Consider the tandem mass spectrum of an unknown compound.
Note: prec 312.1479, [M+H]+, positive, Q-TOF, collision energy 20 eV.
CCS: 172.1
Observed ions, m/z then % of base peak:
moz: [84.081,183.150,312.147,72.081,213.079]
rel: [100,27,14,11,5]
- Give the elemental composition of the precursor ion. C15H23ClN3O2+
- Loss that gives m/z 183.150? C5H4ClNO
- Empirical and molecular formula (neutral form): C15H22ClN3O2
- What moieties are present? amide, primary amine, pyridine, piperidine, aryl chloride
- SMILES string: N1(C(=O)C(N)CCC)CCCC(Oc2ccc(Cl)cn2)C1
